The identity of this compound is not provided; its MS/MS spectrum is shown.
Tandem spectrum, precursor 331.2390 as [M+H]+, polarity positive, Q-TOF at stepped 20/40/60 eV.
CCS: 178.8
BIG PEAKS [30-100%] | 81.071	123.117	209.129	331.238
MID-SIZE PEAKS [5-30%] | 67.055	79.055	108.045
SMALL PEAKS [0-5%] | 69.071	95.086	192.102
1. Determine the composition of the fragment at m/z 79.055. C6H7+
2. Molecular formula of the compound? C20H30N2O2
3. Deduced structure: CC1(C)C2CCCC2C1NCc1ccncc1OCC1CCOC1
4. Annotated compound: rac-(1R,5S)-7,7-dimethyl-N-({3-[(oxolan-3-yl)methoxy]pyridin-4-yl}methyl)bicyclo[3.2.0]heptan-6-amine
